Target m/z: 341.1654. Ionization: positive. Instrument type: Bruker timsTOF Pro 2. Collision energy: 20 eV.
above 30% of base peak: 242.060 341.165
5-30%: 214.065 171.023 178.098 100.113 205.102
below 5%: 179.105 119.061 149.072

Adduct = [M+H]+
Formula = C15H24N4O3S
Fragments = 242.060 C9H12N3O3S+, 214.065 C8H12N3O2S+, 205.102 C8H17N2O2S+, 178.098 C9H12N3O+, 119.061 C7H7N2+, 100.113 C6H14N+
Smiles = Cc1ccc(NC(=O)CN(C)S(=O)(=O)N2CCCC(C)C2)nc1
